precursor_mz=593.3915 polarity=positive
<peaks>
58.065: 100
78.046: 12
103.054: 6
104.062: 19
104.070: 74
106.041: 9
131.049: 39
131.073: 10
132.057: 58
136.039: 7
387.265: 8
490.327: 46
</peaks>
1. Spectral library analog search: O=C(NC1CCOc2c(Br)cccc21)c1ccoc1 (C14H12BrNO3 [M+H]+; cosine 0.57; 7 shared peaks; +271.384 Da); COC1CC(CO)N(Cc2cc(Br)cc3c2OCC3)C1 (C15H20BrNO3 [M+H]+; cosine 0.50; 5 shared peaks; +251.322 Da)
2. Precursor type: [M+H]+
3. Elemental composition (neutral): C31H52N4O7
4. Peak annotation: 490.327 C27H44N3O5+; 387.265 C23H35N2O3+; 104.070 C4H10NO2+; 78.046 C6H6+; 58.065 C3H8N+
5. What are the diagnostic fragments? 58.065 = dimethyliminium
6. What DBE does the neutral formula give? 8
7. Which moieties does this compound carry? ester, amide, tertiary amine, nitro, benzene ring, long alkyl chain
8. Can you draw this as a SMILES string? CCCCCCCCCCCCCC(=O)NC(COC(=O)CN(C)C)C(OC(=O)CN(C)C)c1ccc([N+](=O)[O-])cc1
9. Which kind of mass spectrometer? Orbitrap ID-X, MSn scans merged into one pseudo-MS2
10. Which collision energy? merged NCE 15/20/40/60
